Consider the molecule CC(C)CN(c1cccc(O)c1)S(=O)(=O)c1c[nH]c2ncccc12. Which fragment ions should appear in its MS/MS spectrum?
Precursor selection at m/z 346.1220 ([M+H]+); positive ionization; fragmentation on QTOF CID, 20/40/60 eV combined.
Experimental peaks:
HIGH: [118.0531; 122.0606; 346.1232]
MID: [91.0418; 133.0400; 164.1079; 181.0073]
LOW: [94.0413; 109.0526; 117.0452; 165.1152; 166.1224; 183.0235; 290.0620]
Ion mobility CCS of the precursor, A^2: 183.4
